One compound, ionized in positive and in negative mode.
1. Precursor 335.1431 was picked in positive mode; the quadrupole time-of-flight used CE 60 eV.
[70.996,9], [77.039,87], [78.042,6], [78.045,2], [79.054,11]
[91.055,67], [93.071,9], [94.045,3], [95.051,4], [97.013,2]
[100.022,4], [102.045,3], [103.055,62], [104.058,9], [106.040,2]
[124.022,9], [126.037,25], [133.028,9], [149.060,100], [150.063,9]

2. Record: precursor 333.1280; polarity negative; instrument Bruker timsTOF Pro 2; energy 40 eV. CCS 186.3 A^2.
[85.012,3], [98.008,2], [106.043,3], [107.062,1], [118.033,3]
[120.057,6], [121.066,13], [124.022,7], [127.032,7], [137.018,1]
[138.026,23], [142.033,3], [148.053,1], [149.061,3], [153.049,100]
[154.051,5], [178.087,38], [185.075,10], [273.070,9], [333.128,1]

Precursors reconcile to 334.1358 from 335.1431 as [M+H]+, 334.1353 from 333.1280 as [M-H]-.
1. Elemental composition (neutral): C17H22N2O3S
2. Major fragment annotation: from the [M-H]- precursor, 185.075 C8H13N2OS-; 178.087 C10H12NO2-; 153.049 C7H9N2S-; 138.026 C6H6N2S-; 121.066 C8H9O-
3. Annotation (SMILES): CCc1cccc(C(=O)N(C)Cc2csc(C(C)OC)n2)c1O
